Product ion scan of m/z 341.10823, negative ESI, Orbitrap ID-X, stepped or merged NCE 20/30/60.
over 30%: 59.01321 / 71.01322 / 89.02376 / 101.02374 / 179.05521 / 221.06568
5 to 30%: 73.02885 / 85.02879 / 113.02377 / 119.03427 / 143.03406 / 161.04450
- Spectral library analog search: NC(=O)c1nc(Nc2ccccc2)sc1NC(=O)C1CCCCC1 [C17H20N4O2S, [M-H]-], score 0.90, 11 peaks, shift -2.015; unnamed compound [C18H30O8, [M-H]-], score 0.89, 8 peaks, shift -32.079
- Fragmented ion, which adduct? [M-H]-
- Which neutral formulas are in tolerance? C11H17F3N4O5 (+1.2 ppm), C17H18N4O2S (+1.3 ppm), C9H19F5N4O2S (+1.8 ppm), C12H22O11 (-2.1 ppm), C16H20ClFN2O3 (+2.5 ppm); 33 CHNOPSFCl formulas within 5 ppm
- Which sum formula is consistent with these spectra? C12H22O11
- The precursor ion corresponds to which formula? C12H21O11-
- Write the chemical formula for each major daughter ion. 221.06568 C8H13O7-; 179.05521 C6H11O6-; 161.04450 C6H9O5-; 113.02377 C5H5O3-; 101.02374 C4H5O3-; 89.02376 C3H5O3-; 71.01322 C3H3O2-; 59.01321 C2H3O2-
- Diagnostic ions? 113.02377 = hexuronic-acid or hexose ring fragment, 59.01321 = acetate or sugar cross-ring ion
- Chemotaxonomic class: Organooxygen compounds
- What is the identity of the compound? melibiose
- What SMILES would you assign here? OCC1OC(OCC2OC(O)C(O)C(O)C2O)C(O)C(O)C1O
- Found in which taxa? Escherichia coli, Homo sapiens, among others
